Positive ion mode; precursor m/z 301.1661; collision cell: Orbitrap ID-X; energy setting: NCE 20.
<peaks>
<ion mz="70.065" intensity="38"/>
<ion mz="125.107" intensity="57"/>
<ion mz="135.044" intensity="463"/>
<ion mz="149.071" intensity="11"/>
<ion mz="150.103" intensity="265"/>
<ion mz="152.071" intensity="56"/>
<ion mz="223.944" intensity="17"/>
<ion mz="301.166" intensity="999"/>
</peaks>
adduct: [M+H]+
formula: C16H20N4O2
fragments: 152.071 C8H10NO2+, 150.103 C8H12N3+, 135.044 C8H7O2+, 125.107 C7H13N2+
